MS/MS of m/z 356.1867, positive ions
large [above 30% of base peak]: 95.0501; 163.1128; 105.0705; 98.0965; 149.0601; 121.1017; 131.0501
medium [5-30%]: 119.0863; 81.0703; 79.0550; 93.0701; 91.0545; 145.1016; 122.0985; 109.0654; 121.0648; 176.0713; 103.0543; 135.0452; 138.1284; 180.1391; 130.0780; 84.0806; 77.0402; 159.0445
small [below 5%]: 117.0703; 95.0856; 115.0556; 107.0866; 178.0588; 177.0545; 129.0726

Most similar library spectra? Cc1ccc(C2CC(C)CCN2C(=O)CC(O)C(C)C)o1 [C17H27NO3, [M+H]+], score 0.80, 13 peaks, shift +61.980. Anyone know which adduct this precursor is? [M+H]+. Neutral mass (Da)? 355.1784. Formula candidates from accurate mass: C14H22F5N5 (-0.3 ppm), C21H25NO4 (+3.0 ppm), C12H30N5O3PS (-3.6 ppm), C11H24ClF2N9 (-4.8 ppm), C11H29N7O2S2 (-8.4 ppm); 43 CHNOPSFCl formulas within 10 ppm. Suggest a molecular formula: C21H25NO4. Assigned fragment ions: 163.1128 C11H15O+; 105.0705 C8H9+; 95.0501 C6H7O+. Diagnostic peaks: 91.0545 = benzyl/tropylium. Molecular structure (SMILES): Cc1ccc(C2CCCCCN2C(=O)CCc2ccc(C(=O)O)cc2)o1. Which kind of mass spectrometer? Bruker timsTOF Pro 2. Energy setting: 40 eV. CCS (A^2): 188.0.
